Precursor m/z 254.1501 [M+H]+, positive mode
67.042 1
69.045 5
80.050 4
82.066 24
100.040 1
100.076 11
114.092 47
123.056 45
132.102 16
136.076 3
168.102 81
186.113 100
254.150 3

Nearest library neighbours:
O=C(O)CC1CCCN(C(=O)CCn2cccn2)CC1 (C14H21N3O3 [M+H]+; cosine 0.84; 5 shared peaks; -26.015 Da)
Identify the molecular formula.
C12H19N3O3
Which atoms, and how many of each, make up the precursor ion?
C12H20N3O3+
Interpreted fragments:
186.113 C9H16NO3+; 168.102 C9H14NO2+; 132.102 C6H14NO2+; 123.056 C6H7N2O+; 114.092 C6H12NO+; 100.076 C5H10NO+; 82.066 C5H8N+; 69.045 C3H5N2+
Compound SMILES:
O(C)C1CC(CO)N(C(=O)CCn2cccn2)C1
Library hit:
1-[(2S,4S)-2-(hydroxymethyl)-4-methoxypyrrolidin-1-yl]-3-(1H-pyrazol-1-yl)propan-1-one
Which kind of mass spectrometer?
Bruker timsTOF Pro 2
Which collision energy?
stepped 20/40/60 eV
CCS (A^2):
155.3
